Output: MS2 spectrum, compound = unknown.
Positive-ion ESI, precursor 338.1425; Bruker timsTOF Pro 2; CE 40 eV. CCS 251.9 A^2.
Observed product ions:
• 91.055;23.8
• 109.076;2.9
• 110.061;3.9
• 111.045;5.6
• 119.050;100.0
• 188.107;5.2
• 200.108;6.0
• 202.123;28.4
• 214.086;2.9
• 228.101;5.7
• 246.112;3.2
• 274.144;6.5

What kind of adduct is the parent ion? [M+H]+
exact_mass_neutral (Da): 337.1348
Neutral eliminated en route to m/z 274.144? CH4OS
Which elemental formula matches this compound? C17H23NO4S
Structure, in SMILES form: CCOC(=O)C1(S(C)=O)CCN(C(=O)c2ccccc2C)CC1
What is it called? ethyl 4-methanesulfinyl-1-(2-methylbenzoyl)piperidine-4-carboxylate
